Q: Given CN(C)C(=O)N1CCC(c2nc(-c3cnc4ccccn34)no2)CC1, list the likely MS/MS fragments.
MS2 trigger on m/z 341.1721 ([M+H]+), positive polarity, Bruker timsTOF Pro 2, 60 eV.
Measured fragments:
1) 72.0452 = 12 [C3H6NO+]
2) 78.0345 = 39 [C5H4N+]
3) 105.0452 = 12 [C6H5N2+]
4) 117.0455 = 2 [C7H5N2+]
5) 118.0531 = 23 [C7H6N2+]
6) 144.0562 = 100 [C8H6N3+]
7) 157.0516 = 5 [C8H5N4+]
8) 159.0670 = 20 [C8H7N4+]
9) 160.0513 = 53 [C8H6N3O+]
10) 213.0775 = 6 [C11H9N4O+]
11) 227.0931 = 6 [C12H11N4O+]
